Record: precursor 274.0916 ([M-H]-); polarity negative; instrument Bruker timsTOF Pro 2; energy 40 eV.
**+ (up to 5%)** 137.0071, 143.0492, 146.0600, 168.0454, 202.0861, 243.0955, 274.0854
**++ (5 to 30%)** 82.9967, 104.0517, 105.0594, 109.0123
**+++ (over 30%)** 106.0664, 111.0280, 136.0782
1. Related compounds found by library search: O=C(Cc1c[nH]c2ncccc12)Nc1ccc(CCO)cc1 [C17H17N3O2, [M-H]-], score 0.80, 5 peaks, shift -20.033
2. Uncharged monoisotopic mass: 275.0980
3. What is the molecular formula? C15H17NO2S
4. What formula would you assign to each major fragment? 136.0782 C8H10NO-; 111.0280 C6H7S-; 106.0664 C7H8N-
5. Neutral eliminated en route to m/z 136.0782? C7H6OS
6. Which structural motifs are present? amide; methoxy; benzene ring; thiophene
7. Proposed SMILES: COCc1cccc(NC(=O)CCc2cccs2)c1
